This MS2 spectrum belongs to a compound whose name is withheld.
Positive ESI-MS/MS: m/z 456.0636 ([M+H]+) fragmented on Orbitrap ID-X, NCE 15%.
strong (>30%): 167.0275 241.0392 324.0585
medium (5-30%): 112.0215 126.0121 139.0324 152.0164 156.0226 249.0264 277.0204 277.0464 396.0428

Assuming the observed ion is [M+H]+, M is 456.0636 - 1.0073 = 455.0563 Da.
Searched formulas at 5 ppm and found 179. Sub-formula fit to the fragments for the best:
C10H15F5N7O4PS -0.2 ppm, 100%
C17H10FN9O4S +0.6 ppm, 100%
C15H12F3N9OS2 +1.1 ppm, 100%
C16H17N5O7S2 -1.4 ppm, 100%
Coverage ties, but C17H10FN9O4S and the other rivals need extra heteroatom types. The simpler C16H17N5O7S2 is right (-1.4 ppm; RDBE 11).
Interpreting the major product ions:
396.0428 C14H14N5O5S2+, loss of acetic acid (C2H4O2)
324.0585 C12H14N5O2S2+, loss of C4H4O5
241.0392 C8H9N4O3S+, loss of C8H9NO4S
167.0275 C7H7N2OS+, loss of C9H11N3O6S
156.0226 C5H6N3OS+, loss of C11H12N2O6S
152.0164 C7H6NOS+, loss of C9H12N4O6S
126.0121 C4H4N3S+, loss of C12H14N2O7S
112.0215 C5H6NS+, loss of C11H12N4O7S
Each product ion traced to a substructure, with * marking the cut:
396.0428 *CC1=C(C(=O)O)N2C(=O)C(NC(=O)C(=NOC)c3csc(N)n3)C2SC1
241.0392 *C(=O)C(*)NC(=O)C(=NOC)c1csc(N)n1
156.0226 *C(=NOC)c1csc(N)n1
126.0121 *N=C(*)c1csc(N)n1
What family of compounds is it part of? Organoheterocyclic compounds > Lactams > Beta lactams
Taxa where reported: Melodinus khasianus, Melodinus cochinchinensis
Name: cefotaxime; Formula: C16H17N5O7S2; SMILES: CON=C(C(=O)NC1C(=O)N2C(C(=O)O)=C(COC(C)=O)CSC12)c1csc(N)n1
